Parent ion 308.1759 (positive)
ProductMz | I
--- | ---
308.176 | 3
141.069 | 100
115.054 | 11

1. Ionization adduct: [M+H]+
2. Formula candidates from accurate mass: C19H21N3O (+0.5 ppm), C11H22F5N3O (+1.0 ppm), C17H26NO2P (-4.9 ppm); 8 CHNOPSFCl formulas within 5 ppm
3. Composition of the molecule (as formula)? C19H21N3O
4. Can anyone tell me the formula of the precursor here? C19H22N3O+
5. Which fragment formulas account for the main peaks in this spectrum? 141.069 C11H9+
6. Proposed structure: CC(C)c1cc(C(=O)N(C)Cc2cccc3ccccc23)n[nH]1
7. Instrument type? Orbitrap ID-X
8. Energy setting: NCE 15/20/60 merged
